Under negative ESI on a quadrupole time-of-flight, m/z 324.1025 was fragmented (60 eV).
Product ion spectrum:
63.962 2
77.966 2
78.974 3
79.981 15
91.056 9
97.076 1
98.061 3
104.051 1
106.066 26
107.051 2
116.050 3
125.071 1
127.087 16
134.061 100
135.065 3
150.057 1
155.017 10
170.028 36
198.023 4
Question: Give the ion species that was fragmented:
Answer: [M-H]-
Question: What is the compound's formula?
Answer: C14H19N3O4S
Question: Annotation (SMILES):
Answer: Cc1ccc(S(=O)(=O)NC2CCCCNC2=O)cc1C(N)=O
Question: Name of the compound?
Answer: 2-methyl-5-[(2-oxoazepan-3-yl)sulfamoyl]benzamide
